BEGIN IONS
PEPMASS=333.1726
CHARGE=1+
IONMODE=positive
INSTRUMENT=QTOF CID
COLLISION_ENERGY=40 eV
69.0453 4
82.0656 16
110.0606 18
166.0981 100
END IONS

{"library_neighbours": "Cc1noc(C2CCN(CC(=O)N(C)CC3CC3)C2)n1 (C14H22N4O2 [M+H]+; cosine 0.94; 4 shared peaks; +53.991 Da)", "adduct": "[M+H]+", "formula": "C17H21FN4O2", "fragments": "82.0656 C5H8N+; 69.0453 C3H5N2+", "smiles": "Cc1noc(C2CCN(CC(=O)N(C)Cc3ccccc3F)C2)n1"}
